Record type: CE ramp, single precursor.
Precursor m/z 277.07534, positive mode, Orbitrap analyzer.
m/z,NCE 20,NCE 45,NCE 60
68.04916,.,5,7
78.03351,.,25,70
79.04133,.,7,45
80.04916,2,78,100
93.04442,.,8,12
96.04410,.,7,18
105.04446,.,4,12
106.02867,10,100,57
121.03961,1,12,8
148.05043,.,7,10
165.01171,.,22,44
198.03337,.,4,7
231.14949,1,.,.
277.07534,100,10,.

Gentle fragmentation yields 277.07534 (C12H13N4O2S+) as the main ion, while stronger fragmentation makes 80.04916 (C5H6N+) the main ion.
{"adduct": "[M+H]+", "fragments": "165.01171 C7H5N2OS+, 121.03961 C6H5N2O+, 106.02867 C6H4NO+, 105.04446 C6H5N2+, 93.04442 C5H5N2+, 80.04916 C5H6N+, 79.04133 C5H5N+, 78.03351 C5H4N+", "formula": "C12H12N4O2S", "smiles": "O=C(Nc1nnc(C2CCOC2)s1)c1cccnc1"}
